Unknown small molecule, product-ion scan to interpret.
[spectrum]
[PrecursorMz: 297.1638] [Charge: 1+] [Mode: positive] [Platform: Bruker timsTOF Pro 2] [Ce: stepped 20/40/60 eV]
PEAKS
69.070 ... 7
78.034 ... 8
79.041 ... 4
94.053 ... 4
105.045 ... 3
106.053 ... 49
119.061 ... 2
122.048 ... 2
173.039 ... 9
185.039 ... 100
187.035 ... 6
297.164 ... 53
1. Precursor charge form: [M+H]+
2. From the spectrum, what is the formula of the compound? C15H24N2O2S
3. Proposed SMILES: CC(C)C1CN(c2ccc(S(C)(=O)=O)cn2)C1C(C)C
